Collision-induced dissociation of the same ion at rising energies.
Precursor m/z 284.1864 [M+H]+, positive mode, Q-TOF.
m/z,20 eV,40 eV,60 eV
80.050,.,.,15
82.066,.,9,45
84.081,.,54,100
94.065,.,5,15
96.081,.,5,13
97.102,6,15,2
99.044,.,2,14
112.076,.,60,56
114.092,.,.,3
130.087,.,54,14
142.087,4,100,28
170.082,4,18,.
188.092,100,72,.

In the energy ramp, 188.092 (C8H14NO4+) starts as the base peak and 84.081 (C5H10N+) ends as it.
{"fragments": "188.092 C8H14NO4+; 170.082 C8H12NO3+; 142.087 C7H12NO2+; 130.087 C6H12NO2+; 112.076 C6H10NO+; 99.044 C5H7O2+; 97.102 C7H13+; 96.081 C6H10N+", "formula": "C15H25NO4", "smiles": "CC1CCCCC1OCC(=O)N1CCC(C(=O)O)CC1"}
